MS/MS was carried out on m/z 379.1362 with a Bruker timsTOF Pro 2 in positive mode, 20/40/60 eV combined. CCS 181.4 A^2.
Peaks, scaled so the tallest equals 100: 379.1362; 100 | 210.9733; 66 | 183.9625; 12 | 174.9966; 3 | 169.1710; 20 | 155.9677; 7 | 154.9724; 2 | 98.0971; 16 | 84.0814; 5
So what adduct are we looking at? [M+H]+. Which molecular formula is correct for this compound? C18H23ClN4OS. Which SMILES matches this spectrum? O=C(c1c[nH]nc1-c1ccc(Cl)s1)N1CCC(CN2CCCCC2)C1. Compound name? 1-({1-[3-(5-chlorothiophen-2-yl)-1H-pyrazole-4-carbonyl]pyrrolidin-3-yl}methyl)piperidine.
